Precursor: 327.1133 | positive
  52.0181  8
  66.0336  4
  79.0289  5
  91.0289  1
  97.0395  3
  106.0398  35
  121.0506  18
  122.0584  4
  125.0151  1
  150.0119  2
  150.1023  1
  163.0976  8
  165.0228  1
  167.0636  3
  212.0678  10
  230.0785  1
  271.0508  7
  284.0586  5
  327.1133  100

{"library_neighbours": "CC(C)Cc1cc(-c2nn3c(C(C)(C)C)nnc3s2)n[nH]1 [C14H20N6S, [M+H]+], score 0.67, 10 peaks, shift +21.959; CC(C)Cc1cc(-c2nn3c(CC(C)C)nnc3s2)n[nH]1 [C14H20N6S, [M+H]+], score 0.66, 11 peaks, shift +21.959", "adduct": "[M+H]+", "candidate_formulas": "C14H14N8S (-0.6 ppm), C18H15FN2O3 (-2.0 ppm), C14H24Cl2O4 (+2.6 ppm), C11H12F2N8O2 (+2.7 ppm), C13H18N4O4S (+3.5 ppm); 34 CHNOPSFCl formulas within 5 ppm", "formula": "C14H14N8S", "fragments": "271.0508 C10H7N8S+, 79.0289 C4H3N2+, 52.0181 C3H2N+", "neutral_losses": "C4H8 (butene) to 271.0508", "smiles": "CC(C)Cc1cc(-c2nn3c(-c4cnccn4)nnc3s2)n[nH]1", "name": "6-(3-isobutyl-1H-pyrazol-5-yl)-3-(2-pyrazinyl)[1,2,4]triazolo[3,4-b][1,3,4]thiadiazole", "instrument": "Orbitrap ID-X, MSn scans merged into one pseudo-MS2", "collision_energy": "merged NCE 20/40/45/60"}
